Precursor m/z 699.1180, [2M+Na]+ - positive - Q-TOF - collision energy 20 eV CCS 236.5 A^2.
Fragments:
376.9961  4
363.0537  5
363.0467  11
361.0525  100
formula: C16H13ClF2N2O2
precursor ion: C32H26Cl2F4N4NaO4+
fragments: 361.0525 C16H13ClF2N2NaO2+
